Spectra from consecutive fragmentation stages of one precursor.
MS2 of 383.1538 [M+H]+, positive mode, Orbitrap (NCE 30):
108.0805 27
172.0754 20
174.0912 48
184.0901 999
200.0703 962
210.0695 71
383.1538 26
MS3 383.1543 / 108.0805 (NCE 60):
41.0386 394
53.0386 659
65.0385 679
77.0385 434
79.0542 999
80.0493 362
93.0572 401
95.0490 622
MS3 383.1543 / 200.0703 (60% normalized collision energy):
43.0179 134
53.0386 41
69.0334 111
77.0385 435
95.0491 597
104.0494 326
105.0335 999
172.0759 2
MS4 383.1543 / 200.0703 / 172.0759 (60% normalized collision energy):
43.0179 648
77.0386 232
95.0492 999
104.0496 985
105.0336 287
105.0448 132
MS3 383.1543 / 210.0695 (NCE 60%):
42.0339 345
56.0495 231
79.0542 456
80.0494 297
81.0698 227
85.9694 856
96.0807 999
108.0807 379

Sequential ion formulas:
C20H23N4O2S+, minus C8H13N3S gives C12H10NO2+, minus CO gives C11H10NO+
C20H23N4O2S+, minus C11H11NO gives C9H12N3OS+
Formula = C20H22N4O2S
Smiles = Cc1oc(-c2ccccc2)nc1CC(=O)Nc1ncc(C2CCNCC2)s1
